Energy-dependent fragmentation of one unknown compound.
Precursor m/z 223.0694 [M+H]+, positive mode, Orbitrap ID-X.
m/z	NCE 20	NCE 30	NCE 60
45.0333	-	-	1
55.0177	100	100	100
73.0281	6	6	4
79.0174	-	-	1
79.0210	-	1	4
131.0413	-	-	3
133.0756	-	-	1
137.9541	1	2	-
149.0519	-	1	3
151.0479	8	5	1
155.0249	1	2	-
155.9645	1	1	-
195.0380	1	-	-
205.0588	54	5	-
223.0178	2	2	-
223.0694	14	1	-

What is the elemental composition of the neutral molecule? C8H9F3N2O2
Output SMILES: Cc1cc(C(F)(F)F)nn1CCC(=O)O
Name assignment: 3-[5-methyl-3-(trifluoromethyl)-1H-pyrazol-1-yl]propanoic acid
